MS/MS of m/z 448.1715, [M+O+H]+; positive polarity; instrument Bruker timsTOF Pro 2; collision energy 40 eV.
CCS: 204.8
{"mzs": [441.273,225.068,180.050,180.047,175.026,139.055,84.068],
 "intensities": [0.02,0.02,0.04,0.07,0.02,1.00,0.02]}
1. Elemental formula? C22H26FN3O3S
2. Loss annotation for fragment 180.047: C13H17FN2O3
3. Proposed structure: COc1ccc(CN2CCN(C(=O)C3CCCN3C(=O)c3cccs3)CC2)cc1F
